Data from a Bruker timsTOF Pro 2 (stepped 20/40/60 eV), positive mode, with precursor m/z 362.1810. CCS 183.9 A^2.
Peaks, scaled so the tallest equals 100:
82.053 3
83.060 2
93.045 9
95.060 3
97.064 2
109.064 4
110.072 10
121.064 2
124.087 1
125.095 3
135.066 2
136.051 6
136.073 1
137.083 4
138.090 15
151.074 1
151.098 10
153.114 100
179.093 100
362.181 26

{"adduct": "[M+H]+", "precursor_ion": "C15H23F3N5O2+", "formula": "C15H22F3N5O2", "rdbe": "6", "smiles": "Cc1cc(NC(=O)NC(CC2CCCO2)C(F)(F)F)c(N(C)C)nn1", "name": "1-[3-(dimethylamino)-6-methylpyridazin-4-yl]-3-[1,1,1-trifluoro-3-(oxolan-2-yl)propan-2-yl]urea"}
